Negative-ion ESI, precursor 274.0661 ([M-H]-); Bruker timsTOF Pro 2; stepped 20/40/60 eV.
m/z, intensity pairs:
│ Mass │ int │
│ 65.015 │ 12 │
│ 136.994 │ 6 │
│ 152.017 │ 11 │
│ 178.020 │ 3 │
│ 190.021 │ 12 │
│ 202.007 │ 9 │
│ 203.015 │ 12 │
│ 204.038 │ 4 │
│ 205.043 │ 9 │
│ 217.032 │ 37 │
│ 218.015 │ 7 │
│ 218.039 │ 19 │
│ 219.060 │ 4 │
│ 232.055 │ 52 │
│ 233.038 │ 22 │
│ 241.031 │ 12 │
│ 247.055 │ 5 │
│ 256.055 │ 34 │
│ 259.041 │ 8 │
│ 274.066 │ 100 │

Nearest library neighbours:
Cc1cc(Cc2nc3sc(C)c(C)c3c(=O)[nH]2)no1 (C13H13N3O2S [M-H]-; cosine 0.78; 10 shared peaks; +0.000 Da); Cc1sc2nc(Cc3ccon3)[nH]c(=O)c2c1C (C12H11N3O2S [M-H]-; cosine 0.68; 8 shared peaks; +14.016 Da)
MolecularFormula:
C13H13N3O2S
Precursor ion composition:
C13H12N3O2S-
Which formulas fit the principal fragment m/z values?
256.055 C13H10N3OS-, 241.031 C12H7N3OS-, 232.055 C11H10N3OS-, 218.039 C10H8N3OS-, 202.007 C9H4N3OS-
What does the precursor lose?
H2O (water) to 256.055
functional_groups:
thiophene; pyrimidine
Structure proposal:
CCc1cc2c(=O)[nH]c(Cc3cc(C)on3)nc2s1
What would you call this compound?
6-ethyl-2-[(5-methyl-1,2-oxazol-3-yl)methyl]-3H,4H-thieno[2,3-d]pyrimidin-4-one
